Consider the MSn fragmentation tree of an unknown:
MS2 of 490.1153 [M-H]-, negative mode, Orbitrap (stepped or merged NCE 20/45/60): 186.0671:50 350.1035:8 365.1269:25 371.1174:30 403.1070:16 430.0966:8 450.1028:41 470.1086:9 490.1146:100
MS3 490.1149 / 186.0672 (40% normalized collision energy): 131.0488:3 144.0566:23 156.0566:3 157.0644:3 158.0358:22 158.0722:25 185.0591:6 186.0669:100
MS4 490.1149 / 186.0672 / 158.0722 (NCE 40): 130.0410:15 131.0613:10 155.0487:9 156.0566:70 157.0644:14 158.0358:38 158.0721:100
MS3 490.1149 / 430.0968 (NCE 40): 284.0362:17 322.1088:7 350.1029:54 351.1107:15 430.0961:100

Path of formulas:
C22H19F3N5O3S-, minus F3H3 gives C22H16N5O3S-
Formula: C22H20F3N5O3S
Smiles: CS(=O)(=O)c1cccc(CNc2nc(Nc3ccc4c(c3)CCC(=O)N4)ncc2C(F)(F)F)c1
